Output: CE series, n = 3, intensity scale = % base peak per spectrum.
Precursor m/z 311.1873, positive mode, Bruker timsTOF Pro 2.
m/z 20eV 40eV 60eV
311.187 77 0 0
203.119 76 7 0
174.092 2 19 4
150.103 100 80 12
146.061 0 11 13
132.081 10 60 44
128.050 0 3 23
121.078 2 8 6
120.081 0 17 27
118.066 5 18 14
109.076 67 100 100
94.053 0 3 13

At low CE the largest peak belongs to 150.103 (C8H12N3+); by high CE, 109.076 (C6H9N2+) is largest.
Which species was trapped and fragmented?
[M+H]+
Peak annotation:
203.119 C12H15N2O+, 174.092 C11H12NO+, 150.103 C8H12N3+, 146.061 C9H8NO+, 132.081 C9H10N+, 128.050 C9H6N+, 120.081 C8H10N+, 118.066 C8H8N+
Based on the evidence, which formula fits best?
C18H22N4O
Assigned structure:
Cn1cnc2c1CCN(CCC(=O)N1CCc3ccccc31)C2
Identity:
1-(2,3-dihydro-1H-indol-1-yl)-3-{1-methyl-1H,4H,5H,6H,7H-imidazo[4,5-c]pyridin-5-yl}propan-1-one
